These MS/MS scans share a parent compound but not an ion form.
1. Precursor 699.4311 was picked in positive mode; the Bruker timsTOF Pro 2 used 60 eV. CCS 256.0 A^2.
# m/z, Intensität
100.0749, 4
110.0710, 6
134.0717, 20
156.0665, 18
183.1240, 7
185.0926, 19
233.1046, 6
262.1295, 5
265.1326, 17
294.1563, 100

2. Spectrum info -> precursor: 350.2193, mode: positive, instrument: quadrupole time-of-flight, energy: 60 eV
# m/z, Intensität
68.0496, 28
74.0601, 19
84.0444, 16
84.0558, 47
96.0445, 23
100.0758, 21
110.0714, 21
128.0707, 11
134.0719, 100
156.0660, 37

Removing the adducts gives 349.2119 from 699.4311 as [2M+H]+, 349.2120 from 350.2193 as [M+H]+.
Chemical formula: C17H27N5O3. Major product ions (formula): from the [2M+H]+ precursor, 294.1563 C13H20N5O3+, 185.0926 C8H13N2O3+, 183.1240 C8H15N4O+, 156.0665 C7H10NO3+, 134.0717 C7H8N3+. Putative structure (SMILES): COC1CC(c2nc(C)n[nH]2)N(C(=O)C2CC(=O)N(C(C)(C)C)C2)C1.
